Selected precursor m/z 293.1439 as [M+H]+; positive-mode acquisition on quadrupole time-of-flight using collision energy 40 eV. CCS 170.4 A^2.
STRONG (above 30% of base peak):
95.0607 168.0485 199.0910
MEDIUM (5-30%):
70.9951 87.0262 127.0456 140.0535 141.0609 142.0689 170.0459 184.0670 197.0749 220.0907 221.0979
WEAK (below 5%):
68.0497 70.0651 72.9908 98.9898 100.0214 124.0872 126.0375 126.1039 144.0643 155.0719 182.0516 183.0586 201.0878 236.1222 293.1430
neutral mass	292.1358
precursor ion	C14H21N4OS+
fragments	199.0910 C9H15N2OS+, 197.0749 C9H13N2OS+, 168.0485 C8H10NOS+, 142.0689 C7H12NS+, 95.0607 C5H7N2+
formula	C14H20N4OS
rdbe	7
groups	amide; pyrazole; thiazole
smiles	Cc1nc(C(C)C)sc1C(=O)N(C)Cc1cnn(C)c1
